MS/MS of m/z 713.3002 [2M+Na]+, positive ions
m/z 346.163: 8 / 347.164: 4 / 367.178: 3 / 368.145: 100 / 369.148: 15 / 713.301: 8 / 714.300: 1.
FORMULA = C17H22F3NO3
INSTRUMENT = Bruker timsTOF Pro 2
COLLISION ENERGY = 20 eV
CCS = 259.3
